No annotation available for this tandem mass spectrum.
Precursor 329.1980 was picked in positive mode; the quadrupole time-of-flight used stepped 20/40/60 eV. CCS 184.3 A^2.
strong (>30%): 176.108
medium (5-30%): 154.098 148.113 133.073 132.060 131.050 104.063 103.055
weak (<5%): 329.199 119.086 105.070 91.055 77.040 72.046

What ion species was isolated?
[M+H]+
What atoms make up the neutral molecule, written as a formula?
C18H24N4O2
Structure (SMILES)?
CC(NC1CC(O)C1n1cccn1)c1ccc(C(=O)N(C)C)cc1
Give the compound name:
4-(1-{[(1S,2R,3R)-3-hydroxy-2-(1H-pyrazol-1-yl)cyclobutyl]amino}ethyl)-N,N-dimethylbenzamide
